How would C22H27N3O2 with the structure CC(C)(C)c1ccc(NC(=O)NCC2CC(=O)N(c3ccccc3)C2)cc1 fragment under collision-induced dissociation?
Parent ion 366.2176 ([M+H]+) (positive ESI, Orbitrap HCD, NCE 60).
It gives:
mid (5–30 %): 55.0175	55.0539	57.0696	106.0647	144.0804	146.0960	191.1176	217.0971. high (> 30 %): 94.0647	98.0596	150.1274	174.0912.
